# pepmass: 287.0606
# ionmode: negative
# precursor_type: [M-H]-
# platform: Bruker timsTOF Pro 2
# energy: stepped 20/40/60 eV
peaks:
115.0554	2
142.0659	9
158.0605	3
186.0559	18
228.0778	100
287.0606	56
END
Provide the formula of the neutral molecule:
C13H12N4O2S
Tentative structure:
O=C(CN1CCc2ccccc2C1=O)Nc1nncs1
